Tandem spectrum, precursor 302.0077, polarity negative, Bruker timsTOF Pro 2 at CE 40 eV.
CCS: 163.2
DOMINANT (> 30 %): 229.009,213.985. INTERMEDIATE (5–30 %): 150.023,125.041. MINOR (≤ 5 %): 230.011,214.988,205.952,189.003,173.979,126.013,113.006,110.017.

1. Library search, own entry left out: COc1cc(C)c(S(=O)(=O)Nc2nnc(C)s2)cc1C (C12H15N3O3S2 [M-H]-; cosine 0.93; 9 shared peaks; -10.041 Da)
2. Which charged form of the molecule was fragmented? [M-H]-
3. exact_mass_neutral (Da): 303.0148
4. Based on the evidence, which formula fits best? C10H10FN3O3S2
5. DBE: 7
6. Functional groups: methoxy; sulfonamide; benzene ring; aryl fluoride
7. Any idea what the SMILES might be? COc1ccc(S(=O)(=O)Nc2nnc(C)s2)cc1F
